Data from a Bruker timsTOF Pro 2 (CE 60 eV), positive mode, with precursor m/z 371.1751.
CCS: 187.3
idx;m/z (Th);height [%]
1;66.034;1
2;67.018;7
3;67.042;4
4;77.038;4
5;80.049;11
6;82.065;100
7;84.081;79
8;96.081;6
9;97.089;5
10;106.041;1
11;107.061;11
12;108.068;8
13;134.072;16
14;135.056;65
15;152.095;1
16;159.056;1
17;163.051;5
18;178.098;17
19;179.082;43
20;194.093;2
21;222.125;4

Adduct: [M+H]+
Formula: C16H26N4O4S
Fragments: 135.056 C7H7N2O+, 84.081 C5H10N+, 82.065 C5H8N+
Groups: amide, sulfonamide, piperazine, pyrazole
Smiles: CC1Cc2c(C(=O)N3CCN(S(C)(=O)=O)CC3(C)C)n[nH]c2C(C)O1
